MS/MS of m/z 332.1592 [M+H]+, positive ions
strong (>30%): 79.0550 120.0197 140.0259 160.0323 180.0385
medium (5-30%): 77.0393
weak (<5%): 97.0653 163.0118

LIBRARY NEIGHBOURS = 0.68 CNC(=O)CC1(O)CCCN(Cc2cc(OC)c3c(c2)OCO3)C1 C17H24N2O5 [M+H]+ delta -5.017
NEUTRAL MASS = 331.1508
FORMULA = C15H20F3N3O2
FRAGMENTS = 180.0385 C5H5F3N3O+; 163.0118 C5H2F3N2O+; 160.0323 C5H4F2N3O+
SMILES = CC(C)(C)n1ncc(C(=O)NC2C=CC(CO)C2)c1C(F)(F)F
INSTRUMENT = Bruker timsTOF Pro 2
COLLISION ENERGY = 40 eV
